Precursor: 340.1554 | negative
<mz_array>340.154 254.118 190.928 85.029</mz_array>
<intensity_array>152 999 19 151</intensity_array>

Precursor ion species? [M-H]-. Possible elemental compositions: C20H23NO4 (-0.1 ppm), C11H25FN5O4P (-0.4 ppm), C14H29Cl2N3O2 (-2.9 ppm), C21H24FNS (+3.9 ppm); 21 CHNOPSFCl formulas within 5 ppm. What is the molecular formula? C20H23NO4. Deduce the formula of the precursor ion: C20H22NO4-. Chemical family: Benzene and substituted derivatives / Phenoxyacetic acid derivatives. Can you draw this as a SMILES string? Cc1cc(C)cc(NC(=O)Cc2ccc(OC(C)(C)C(=O)O)cc2)c1. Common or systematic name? Efaproxiral. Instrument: Orbitrap ID-X. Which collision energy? 15% (normalized).
